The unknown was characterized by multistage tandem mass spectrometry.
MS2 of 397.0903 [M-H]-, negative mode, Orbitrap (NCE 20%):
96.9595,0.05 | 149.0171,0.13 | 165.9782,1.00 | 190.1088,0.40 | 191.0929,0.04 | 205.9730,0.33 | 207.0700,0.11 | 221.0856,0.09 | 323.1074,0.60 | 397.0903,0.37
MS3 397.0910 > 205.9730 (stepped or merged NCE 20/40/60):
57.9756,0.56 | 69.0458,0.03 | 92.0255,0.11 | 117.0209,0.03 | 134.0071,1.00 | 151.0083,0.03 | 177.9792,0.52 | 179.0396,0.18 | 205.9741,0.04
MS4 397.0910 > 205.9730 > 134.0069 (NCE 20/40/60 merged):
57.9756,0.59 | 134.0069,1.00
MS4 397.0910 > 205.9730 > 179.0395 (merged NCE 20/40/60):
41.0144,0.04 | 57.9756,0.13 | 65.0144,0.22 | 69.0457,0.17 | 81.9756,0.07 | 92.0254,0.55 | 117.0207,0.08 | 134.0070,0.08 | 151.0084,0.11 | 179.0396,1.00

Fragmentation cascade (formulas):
C18H17N6OS2- -(C9H13N5)-> C9H4NOS2- -(C2OS)-> C7H4NS-
FORMULA: C18H18N6OS2
SMILES: CCN(CC)c1ncc(C#N)c(NC(=O)CSc2nc3ccccc3s2)n1
NAME: 2-(1,3-benzothiazol-2-ylsulfanyl)-N-[5-cyano-2-(diethylamino)-4-pyrimidinyl]acetamide
